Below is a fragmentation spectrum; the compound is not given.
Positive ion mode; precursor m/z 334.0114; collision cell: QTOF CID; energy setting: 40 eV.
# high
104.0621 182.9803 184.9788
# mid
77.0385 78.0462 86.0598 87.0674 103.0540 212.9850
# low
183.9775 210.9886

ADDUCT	[M+H]+
FORMULA	C12H16BrNO3S
GROUPS	sulfonamide, benzene ring, morpholine, aryl bromide
SMILES	Cc1cc(C)c(S(=O)(=O)N2CCOCC2)cc1Br
